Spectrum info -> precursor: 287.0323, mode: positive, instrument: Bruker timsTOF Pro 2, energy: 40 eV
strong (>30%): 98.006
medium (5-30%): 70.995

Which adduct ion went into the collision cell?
[M+H]+
Exact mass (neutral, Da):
286.0246
Elemental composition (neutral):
C11H11FN2O2S2
Proposed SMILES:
CN(Cc1cscn1)S(=O)(=O)c1ccc(F)cc1
Name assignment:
4-fluoro-N-methyl-N-[(1,3-thiazol-4-yl)methyl]benzene-1-sulfonamide
